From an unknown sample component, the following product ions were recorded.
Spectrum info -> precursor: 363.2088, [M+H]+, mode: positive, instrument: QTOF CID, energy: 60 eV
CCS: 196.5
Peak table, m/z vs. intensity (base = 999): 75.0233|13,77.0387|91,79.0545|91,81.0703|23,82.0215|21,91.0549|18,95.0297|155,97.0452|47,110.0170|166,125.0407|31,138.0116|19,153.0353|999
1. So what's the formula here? C20H27FN2O3
2. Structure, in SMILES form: COc1ccc(C(=O)N2CCN(C(=O)CCC3CCCC3)CC2)c(F)c1
3. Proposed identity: 3-cyclopentyl-1-[4-(2-fluoro-4-methoxybenzoyl)piperazin-1-yl]propan-1-one
